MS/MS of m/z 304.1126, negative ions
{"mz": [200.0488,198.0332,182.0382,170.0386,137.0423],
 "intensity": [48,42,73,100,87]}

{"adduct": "[M-H]-", "neutral_mass": "305.1198", "formula": "C15H19N3O2S", "precursor_ion": "C15H18N3O2S-", "fragments": "170.0386 C6H8N3OS-", "smiles": "CNC(=O)Cn1c(CO)cnc1SCc1ccccc1C", "instrument": "Orbitrap ID-X", "collision_energy": "30% (normalized)"}
